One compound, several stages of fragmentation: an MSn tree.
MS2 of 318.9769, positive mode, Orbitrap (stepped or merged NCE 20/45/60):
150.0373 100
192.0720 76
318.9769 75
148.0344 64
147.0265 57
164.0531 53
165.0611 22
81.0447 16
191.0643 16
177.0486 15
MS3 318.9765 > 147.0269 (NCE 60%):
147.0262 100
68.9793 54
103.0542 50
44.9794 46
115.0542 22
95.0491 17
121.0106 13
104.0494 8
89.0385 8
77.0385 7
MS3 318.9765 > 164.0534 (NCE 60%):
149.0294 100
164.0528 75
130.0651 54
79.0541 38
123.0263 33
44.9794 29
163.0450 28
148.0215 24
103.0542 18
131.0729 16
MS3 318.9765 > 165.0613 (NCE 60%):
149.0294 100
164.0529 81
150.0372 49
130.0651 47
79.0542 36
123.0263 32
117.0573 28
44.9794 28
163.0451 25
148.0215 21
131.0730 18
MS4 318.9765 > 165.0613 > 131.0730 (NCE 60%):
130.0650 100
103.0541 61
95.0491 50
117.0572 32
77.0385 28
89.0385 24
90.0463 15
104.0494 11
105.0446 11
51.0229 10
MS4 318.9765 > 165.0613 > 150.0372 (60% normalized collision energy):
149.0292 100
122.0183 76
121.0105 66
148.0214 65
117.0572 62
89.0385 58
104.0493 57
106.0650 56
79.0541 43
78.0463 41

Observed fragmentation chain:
C10H12IN2S+ -(CH5IN2)-> C9H7S+
C10H12IN2S+ -(CH2IN)-> C9H10NS+
C10H12IN2S+ -(CHIN)-> C9H11NS+ -(H2S)-> C9H9N+
C10H12IN2S+ -(CHIN)-> C9H11NS+ -(CH3)-> C8H8NS+
What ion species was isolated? [M+H]+
Q: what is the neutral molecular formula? C10H11IN2S
Output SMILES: Cc1sc(C)c(C2C=CNC=N2)c1I
Chemical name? 6-(4-iodo-2,5-dimethyl-3-thienyl)-1,6-dihydropyrimidine
